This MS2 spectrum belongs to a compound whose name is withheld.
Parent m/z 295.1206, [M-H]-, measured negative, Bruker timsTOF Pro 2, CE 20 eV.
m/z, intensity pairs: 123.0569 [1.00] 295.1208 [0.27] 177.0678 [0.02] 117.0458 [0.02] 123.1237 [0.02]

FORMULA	C16H16N4O2
SMILES	Cc1ncn(CCC(=O)Nc2cccc(C#N)c2)c(=O)c1C
